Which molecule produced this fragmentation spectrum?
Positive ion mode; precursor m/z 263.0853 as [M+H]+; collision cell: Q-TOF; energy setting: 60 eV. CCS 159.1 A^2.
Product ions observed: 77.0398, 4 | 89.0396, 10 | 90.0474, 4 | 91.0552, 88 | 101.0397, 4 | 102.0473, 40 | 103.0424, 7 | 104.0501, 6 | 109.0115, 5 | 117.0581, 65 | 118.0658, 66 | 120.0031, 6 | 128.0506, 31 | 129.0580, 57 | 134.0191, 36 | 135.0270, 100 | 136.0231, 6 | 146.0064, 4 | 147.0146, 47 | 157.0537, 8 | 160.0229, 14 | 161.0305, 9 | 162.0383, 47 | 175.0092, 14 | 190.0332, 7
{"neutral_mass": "262.0776", "fragments": "175.0092 C9H5NOS+, 162.0383 C9H8NS+, 147.0146 C8H5NS+", "formula": "C13H14N2O2S", "smiles": "Cc1ccc(-c2c[nH]cc2C(=O)N2CC(O)C2)s1"}
